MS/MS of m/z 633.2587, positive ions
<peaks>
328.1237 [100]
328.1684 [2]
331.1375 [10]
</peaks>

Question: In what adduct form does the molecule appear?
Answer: [2M+Na]+
Question: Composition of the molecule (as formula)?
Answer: C16H17F2N3O
Question: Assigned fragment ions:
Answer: 328.1237 C16H17F2N3NaO+
Question: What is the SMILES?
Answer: O=C(Cc1ccc(F)c(F)c1)N1CCCCC1c1cn[nH]c1
Question: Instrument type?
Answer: Bruker timsTOF Pro 2
Question: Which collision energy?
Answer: stepped 20/40/60 eV
Question: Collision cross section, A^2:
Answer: 279.6
